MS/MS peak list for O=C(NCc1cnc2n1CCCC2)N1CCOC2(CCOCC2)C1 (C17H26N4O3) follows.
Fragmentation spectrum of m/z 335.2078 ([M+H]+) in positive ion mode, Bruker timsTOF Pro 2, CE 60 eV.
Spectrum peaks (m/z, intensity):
| m/z | rel. int. | ion |
|---|---|---|
| 94.0530 | 3 | C5H6N2+ |
| 107.0613 | 4 | C6H7N2+ |
| 108.0818 | 2 | C7H10N+ |
| 118.0659 | 2 | C8H8N+ |
| 120.0694 | 4 | C7H8N2+ |
| 123.0930 | 10 | C7H11N2+ |
| 135.0930 | 53 | C8H11N2+ |
| 136.0519 | 8 | C6H6N3O+ |
| 178.0985 | 100 | C9H12N3O+ |
CCS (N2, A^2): 186.1
